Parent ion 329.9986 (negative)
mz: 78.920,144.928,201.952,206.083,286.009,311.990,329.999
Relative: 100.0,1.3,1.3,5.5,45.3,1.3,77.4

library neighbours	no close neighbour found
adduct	[M-H]-
formula	C12H14BrNO5
diagnostic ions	78.920 = bromide
groups	carboxylic acid; amide; furan; aryl bromide
smiles	O=C(O)CN(C(=O)c1coc(Br)c1)C1CCOCC1
instrument	Bruker timsTOF Pro 2
collision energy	stepped 20/40/60 eV
ccs	167.5
